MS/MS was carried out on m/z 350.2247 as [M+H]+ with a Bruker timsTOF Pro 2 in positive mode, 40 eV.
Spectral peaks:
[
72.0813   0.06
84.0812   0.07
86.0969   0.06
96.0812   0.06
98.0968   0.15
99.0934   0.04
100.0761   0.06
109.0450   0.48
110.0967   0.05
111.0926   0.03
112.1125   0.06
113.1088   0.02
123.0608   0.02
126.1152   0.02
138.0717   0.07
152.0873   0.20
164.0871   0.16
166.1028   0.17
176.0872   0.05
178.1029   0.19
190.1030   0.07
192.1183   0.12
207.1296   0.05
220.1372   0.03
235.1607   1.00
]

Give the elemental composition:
C19H28FN3O2
Candidate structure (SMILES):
CC(C(=O)N1CCOCC1)N1CCCN(Cc2ccccc2F)CC1
